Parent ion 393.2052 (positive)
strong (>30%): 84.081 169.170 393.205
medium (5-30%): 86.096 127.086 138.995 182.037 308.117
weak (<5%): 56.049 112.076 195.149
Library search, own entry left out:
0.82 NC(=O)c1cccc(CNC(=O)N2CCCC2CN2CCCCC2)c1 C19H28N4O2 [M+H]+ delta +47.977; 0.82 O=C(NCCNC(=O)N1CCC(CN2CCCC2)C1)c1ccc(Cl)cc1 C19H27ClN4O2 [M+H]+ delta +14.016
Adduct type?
[M+H]+
So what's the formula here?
C20H29ClN4O2
IHD?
8
Please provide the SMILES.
O=C(NCCNC(=O)N1CCCC1CN1CCCCC1)c1ccccc1Cl
Instrument:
Orbitrap ID-X
CE:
stepped or merged NCE 20/30/60
